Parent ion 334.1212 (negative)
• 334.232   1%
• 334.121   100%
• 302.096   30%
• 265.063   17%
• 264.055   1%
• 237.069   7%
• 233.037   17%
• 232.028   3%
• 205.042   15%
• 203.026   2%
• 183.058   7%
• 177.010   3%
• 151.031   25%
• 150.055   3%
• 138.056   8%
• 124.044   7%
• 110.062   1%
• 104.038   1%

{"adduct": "[M-H]-", "formula": "C16H18FN3O4", "fragments": "302.096 C15H13FN3O3-; 265.063 C12H10FN2O4-; 151.031 C7H4FN2O-", "smiles": "COC(=O)Nc1cc(NC(=O)C2CC(=O)N(C3CC3)C2)ccc1F", "instrument": "Bruker timsTOF Pro 2", "collision_energy": "20/40/60 eV combined", "ccs": "185.7"}
